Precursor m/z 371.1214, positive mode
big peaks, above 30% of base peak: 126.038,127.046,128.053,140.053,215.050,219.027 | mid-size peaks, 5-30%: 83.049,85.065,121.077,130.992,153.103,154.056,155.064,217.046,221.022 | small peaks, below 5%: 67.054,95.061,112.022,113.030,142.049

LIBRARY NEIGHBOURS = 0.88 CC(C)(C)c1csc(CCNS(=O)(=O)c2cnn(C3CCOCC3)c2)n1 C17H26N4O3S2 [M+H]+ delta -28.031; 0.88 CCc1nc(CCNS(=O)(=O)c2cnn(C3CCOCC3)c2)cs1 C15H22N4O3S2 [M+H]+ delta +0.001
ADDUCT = [M+H]+
FORMULA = C15H22N4O3S2
FRAGMENTS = 215.050 C8H11N2O3S+, 140.053 C7H10NS+, 128.053 C6H10NS+, 127.046 C6H9NS+, 126.038 C6H8NS+
SMILES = Cc1csc(C(C)CNS(=O)(=O)c2cnn(C3CCOCC3)c2)n1
NAME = N-[2-(4-methyl-1,3-thiazol-2-yl)propyl]-1-(oxan-4-yl)-1H-pyrazole-4-sulfonamide
INSTRUMENT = Bruker timsTOF Pro 2
COLLISION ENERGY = 40 eV
CCS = 189.5
